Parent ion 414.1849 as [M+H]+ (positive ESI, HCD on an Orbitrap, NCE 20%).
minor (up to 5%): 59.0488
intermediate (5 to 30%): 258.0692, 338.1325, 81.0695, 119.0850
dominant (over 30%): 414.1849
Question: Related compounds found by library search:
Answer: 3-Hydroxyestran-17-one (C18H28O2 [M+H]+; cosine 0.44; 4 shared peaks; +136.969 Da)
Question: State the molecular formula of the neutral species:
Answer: C22H27N3O3S
Question: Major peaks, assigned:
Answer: 338.1325 C19H20N3OS+, 258.0692 C13H12N3OS+, 81.0695 C6H9+, 59.0488 C3H7O+
Question: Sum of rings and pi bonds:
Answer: 11
Question: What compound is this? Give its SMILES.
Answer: COCCOC1CCC(Nc2cc(=O)n(C)c3ccc(-c4cncs4)cc23)CC1
Question: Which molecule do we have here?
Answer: CD38 inhibitor 1
